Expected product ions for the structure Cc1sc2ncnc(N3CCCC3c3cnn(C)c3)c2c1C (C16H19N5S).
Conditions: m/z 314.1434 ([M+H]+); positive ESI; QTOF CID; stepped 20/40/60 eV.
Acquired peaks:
>30% | 135.0922; 314.1438
5-30% | 93.0577; 94.0655; 95.0609; 108.0809; 120.0686; 133.0764; 163.0331; 192.0593; 232.0906
<5% | 77.0391; 119.0611; 164.0398; 180.0590; 193.0665
